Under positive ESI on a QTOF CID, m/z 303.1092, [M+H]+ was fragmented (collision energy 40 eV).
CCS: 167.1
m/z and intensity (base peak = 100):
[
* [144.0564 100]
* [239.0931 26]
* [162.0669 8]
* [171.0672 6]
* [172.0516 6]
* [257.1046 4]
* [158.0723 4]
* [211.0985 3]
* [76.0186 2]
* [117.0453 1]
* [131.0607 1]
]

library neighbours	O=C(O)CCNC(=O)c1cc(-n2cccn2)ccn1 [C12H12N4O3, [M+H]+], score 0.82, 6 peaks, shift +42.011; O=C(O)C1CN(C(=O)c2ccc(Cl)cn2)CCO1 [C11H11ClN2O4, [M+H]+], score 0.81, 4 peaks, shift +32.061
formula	C14H14N4O4
fragments	239.0931 C13H11N4O+, 171.0672 C9H7N4+, 144.0564 C8H6N3+
groups	carboxylic acid, amide, pyridine, pyrazole
smiles	O=C(NC1CCOC1C(=O)O)c1cc(-n2cccn2)ccn1
